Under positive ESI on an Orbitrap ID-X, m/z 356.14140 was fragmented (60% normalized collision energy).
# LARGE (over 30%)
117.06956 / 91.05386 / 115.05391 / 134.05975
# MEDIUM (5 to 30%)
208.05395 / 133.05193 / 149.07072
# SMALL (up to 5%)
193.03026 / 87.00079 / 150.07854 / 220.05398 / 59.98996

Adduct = [M+H]+
Candidate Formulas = C10H20F2N7O3P (+2.2 ppm), C16H23Cl2N5 (+3.0 ppm), C19H21N3O2S (-3.7 ppm), C15H17N9S (+3.8 ppm), C15H22F4NO2P (+4.8 ppm); 39 CHNOPSFCl formulas within 5 ppm
Formula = C19H21N3O2S
Fragments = 220.05398 C10H10N3OS+; 208.05395 C9H10N3OS+; 193.03026 C8H7N3OS+; 117.06956 C9H9+; 115.05391 C9H7+; 91.05386 C7H7+
Smiles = COc1ccc(-c2nc(SCC(Cc3ccccc3)OC)n[nH]2)cc1
